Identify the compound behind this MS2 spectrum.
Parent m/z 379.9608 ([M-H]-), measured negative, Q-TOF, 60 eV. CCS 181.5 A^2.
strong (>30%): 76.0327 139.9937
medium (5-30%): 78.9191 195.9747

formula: C15H12BrNO4S
smiles: O=C(O)c1ccc(S(=O)(=O)N2CCc3cc(Br)ccc32)cc1
name: 4-[(5-bromo-2,3-dihydro-1H-indol-1-yl)sulfonyl]benzoic acid
